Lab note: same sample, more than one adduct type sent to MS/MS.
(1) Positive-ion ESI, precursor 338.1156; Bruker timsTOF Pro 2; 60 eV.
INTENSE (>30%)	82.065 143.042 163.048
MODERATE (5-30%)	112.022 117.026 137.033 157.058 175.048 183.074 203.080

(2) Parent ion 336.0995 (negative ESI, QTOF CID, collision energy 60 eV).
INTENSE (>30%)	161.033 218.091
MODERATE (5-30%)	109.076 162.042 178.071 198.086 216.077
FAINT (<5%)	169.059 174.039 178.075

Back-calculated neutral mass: 337.1083 from 338.1156 as [M+H]+, 337.1068 from 336.0995 as [M-H]-.
Predicted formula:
C13H18F3N3O2S
For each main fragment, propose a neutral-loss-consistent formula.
from the [M-H]- precursor, 218.091 C9H11F3N3-, 161.033 C6H4F3N2-, 109.076 C6H9N2-
Inferred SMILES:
C=CCCS(=O)(=O)N1CCC(c2ncc(C(F)(F)F)[nH]2)CC1
